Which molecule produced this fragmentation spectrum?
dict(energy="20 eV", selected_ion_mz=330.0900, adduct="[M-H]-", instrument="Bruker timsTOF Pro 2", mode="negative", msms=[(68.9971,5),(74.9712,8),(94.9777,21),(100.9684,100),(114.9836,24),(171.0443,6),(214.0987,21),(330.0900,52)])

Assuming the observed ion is [M-H]-, M is 330.0900 + 1.0073 = 331.0973 Da.
Accurate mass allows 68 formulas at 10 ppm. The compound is C14H16F3N3OS (+2.0 ppm, 7 rings plus double bonds).
Given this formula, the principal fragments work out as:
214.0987 C12H12N3O-, loss of C2H3F3S
114.9836 C2H2F3S-, loss of C12H13N3O
100.9684 CF3S-, loss of C13H15N3O
94.9777 C2HF2S-, loss of C12H14FN3O
74.9712 C2FS-, loss of C12H15F2N3O
68.9971 CF3-, loss of C13H15N3OS
Assigned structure c1(CNC(=O)CSC(F)(F)F)nc2ccccc2n1C(C)C; molecular formula C14H16F3N3OS.
